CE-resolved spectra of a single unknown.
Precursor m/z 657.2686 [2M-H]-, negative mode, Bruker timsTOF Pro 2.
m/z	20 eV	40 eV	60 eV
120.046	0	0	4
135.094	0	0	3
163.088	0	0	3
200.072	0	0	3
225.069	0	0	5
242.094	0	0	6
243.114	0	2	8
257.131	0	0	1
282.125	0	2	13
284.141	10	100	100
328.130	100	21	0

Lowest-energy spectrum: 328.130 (C17H18N3O4-) on top. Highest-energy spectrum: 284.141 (C16H18N3O2-) on top.
Formula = C17H19N3O4
Smiles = CC(C)Nc1ccc(C(=O)N2CCc3occc3C2C(=O)O)cn1
